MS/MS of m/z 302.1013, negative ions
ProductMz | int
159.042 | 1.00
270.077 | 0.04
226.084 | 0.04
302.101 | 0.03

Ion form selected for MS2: [M-H]-
Give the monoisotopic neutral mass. 303.1082
Give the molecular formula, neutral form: C14H16F3NO3
Fragmentation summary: 270.077 C13H11F3NO2-, 226.084 C12H11F3N-, 159.042 C8H6F3-
Substructure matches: ester; amide; methoxy; benzene ring; trifluoromethyl
What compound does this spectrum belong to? methyl 2-methyl-2-{2-[4-(trifluoromethyl)phenyl]acetamido}propanoate
Structure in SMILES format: CC(C)(NC(=O)Cc1ccc(C(F)(F)F)cc1)C(=O)OC
Which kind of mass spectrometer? Bruker timsTOF Pro 2
Collision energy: 20 eV
Collision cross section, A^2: 166.7
